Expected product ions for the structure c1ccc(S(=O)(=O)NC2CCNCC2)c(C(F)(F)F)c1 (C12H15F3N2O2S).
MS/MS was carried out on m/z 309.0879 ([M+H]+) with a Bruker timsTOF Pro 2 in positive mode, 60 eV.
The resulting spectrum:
strong (>30%): 84.082 [C5H10N+]
medium (5-30%): 145.026 [C7H4F3+] 102.034 82.066 [C5H8N+]
weak (<5%): 91.042 68.051 [C4H6N+]
Collision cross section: 159.9
